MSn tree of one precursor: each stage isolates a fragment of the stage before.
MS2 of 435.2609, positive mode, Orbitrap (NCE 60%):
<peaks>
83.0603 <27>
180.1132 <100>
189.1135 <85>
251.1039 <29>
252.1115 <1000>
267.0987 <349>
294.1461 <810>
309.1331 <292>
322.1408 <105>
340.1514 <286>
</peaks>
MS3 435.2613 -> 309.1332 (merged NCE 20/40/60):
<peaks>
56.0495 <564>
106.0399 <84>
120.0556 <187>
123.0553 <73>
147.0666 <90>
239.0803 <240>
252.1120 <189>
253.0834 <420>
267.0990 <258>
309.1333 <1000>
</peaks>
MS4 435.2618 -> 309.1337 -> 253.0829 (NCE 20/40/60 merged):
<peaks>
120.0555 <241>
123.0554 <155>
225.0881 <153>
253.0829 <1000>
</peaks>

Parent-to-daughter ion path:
C23H31N8O+ -(C8H16N)-> C15H15N7O+
Q: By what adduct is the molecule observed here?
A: [M+H]+
Q: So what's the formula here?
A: C23H30N8O
Q: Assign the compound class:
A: Piperazines
Q: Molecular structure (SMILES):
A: CN(C)C(=O)c1cc2cnc(Nc3ccc(N4CCNCC4)cn3)nc2n1C1CCCC1
Q: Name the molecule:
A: Ribociclib
